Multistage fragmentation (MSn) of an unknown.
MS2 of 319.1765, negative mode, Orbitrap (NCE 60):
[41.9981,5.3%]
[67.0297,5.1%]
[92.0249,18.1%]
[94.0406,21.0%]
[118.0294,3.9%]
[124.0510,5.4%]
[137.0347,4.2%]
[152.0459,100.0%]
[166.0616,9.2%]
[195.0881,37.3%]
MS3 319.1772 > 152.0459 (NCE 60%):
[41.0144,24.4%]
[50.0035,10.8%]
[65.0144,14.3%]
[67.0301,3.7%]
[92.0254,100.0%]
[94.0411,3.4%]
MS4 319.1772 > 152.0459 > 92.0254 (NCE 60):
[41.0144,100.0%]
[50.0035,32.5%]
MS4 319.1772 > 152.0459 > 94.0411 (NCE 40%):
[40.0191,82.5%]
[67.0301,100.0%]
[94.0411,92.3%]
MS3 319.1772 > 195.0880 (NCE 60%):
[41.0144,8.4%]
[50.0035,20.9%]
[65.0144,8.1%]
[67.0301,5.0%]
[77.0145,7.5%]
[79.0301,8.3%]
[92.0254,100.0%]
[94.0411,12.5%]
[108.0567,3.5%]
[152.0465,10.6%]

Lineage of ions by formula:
C16H23N4O3- -(C10H17NO)-> C6H6N3O2- -(C2H4O2)-> C4H2N3-
C16H23N4O3- -(C10H17NO)-> C6H6N3O2- -(C2H2O2)-> C4H4N3-
C16H23N4O3- -(C8H12O)-> C8H11N4O2-
Adduct	[M-H]-
Formula	C16H24N4O3
Smiles	COC(=O)c1nccc(NCCNC(=O)CC2CCCCC2)n1
